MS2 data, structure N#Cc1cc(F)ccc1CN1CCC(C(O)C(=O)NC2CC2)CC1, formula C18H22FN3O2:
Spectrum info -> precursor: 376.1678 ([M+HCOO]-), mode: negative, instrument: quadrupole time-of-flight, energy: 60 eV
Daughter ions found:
mass/charge;Intensity;assignment
71.0484;8;C4H7O-
113.0257;10;
120.0255;14;C7H3FN-
122.0685;2;
122.0720;4;
133.0330;4;C8H4FN-
134.0392;11;C8H5FN-
161.0498;3;
215.1017;2;
225.1027;100;C14H13N2O-
245.1079;12;
